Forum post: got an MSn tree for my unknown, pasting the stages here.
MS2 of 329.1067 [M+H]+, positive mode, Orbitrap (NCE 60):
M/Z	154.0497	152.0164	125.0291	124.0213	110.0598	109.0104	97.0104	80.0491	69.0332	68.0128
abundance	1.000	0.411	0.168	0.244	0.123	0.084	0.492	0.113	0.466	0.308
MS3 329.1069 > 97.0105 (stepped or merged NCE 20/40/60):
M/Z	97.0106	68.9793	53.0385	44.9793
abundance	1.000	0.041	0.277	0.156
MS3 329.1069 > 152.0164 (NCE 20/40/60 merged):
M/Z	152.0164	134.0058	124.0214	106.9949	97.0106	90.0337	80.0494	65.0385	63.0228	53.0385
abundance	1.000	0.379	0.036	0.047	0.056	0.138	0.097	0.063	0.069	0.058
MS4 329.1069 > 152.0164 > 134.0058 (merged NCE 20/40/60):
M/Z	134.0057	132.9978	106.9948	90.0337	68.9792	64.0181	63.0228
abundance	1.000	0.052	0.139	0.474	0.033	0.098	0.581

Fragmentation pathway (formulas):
C16H17N4O2S+ -(C11H12N4O2)-> C5H5S+
C16H17N4O2S+ -(C9H11N3O)-> C7H6NOS+ -(H2O)-> C7H4NS+
formula	C16H16N4O2S
smiles	O=C(NCC(c1cccs1)n1cccn1)c1cc(C2CC2)on1
